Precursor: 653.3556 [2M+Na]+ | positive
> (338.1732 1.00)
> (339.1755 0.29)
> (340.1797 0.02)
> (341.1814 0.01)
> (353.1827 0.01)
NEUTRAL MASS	315.1834
FORMULA	C19H25NO3
FRAGMENTS	338.1732 C19H25NNaO3+
RDBE	8
INSTRUMENT	Bruker timsTOF Pro 2
COLLISION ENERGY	60 eV
CCS	241.3
